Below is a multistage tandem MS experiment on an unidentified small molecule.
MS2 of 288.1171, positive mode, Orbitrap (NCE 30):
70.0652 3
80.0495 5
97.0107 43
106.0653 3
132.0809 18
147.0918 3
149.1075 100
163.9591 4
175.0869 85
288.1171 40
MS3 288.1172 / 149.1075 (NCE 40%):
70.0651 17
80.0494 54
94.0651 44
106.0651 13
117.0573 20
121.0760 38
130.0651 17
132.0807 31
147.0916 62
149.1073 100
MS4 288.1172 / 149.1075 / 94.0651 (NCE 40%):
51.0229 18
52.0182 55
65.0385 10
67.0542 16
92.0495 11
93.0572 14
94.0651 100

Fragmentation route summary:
C15H18N3OS+, minus C6H5NOS gives C9H13N2+, minus C3H5N gives C6H8N+
How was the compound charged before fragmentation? [M+H]+
Which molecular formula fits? C15H17N3OS
What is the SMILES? O=C(NCc1ccsc1)N1CCCC1c1cccnc1
